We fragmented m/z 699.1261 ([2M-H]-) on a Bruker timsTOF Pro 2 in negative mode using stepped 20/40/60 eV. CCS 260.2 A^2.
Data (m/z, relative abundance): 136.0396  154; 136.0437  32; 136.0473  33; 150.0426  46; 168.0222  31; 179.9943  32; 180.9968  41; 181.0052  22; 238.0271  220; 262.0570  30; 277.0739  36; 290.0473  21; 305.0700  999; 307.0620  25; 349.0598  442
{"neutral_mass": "350.0669", "precursor_ion": "C32H29Cl2N4O10-", "formula": "C16H15ClN2O5", "rdbe": "10", "groups": "carboxylic acid; amide; methoxy; benzene ring; aryl chloride", "smiles": "COc1ccc(C(NC(=O)c2cc(C3CC3)no2)C(=O)O)cc1Cl"}
